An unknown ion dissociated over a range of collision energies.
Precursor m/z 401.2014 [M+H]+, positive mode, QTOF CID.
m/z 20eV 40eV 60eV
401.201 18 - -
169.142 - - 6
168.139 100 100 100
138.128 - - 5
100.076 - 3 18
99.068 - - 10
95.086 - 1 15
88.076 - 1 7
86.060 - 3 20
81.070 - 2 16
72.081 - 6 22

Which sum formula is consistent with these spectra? C21H28N4O2S. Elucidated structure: Cc1ccc(CNC(=O)c2nnc(CN3CCOCC4(CCCC4)C3)s2)cc1.
